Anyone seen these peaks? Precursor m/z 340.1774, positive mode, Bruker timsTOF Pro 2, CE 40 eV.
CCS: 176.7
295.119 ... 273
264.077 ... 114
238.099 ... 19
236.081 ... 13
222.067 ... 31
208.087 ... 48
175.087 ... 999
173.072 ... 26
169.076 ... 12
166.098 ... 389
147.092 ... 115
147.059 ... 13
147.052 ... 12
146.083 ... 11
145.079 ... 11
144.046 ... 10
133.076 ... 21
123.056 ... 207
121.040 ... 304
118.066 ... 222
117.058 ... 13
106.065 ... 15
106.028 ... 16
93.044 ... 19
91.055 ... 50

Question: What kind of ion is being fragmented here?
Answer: [M+H]+
Question: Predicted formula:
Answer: C18H21N5O2
Question: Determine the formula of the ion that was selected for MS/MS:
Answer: C18H22N5O2+
Question: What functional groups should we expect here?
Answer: amide, lactam, pyridine
Question: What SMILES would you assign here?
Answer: C1C(=O)N(C)C(c2cccnc2)C1Nc1ccc(C(=O)N(C)C)cn1
